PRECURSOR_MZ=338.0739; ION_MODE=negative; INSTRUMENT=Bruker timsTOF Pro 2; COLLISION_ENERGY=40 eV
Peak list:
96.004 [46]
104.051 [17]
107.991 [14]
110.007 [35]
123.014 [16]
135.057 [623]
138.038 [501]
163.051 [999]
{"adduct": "[M-H]-", "neutral_mass": "339.0808", "precursor_ion": "C15H17ClN3O2S-", "fragments": "163.051 C8H7N2O2-; 138.038 C7H8NS-; 135.057 C7H7N2O-; 110.007 C5H4NS-; 96.004 C5H4S-", "formula": "C15H18ClN3O2S", "rdbe": "8", "groups": "amide, thiophene, pyrimidine, aryl chloride", "smiles": "CCN(Cc1ccc(Cl)s1)C(=O)Cc1c(C)nc(C)[nH]c1=O"}
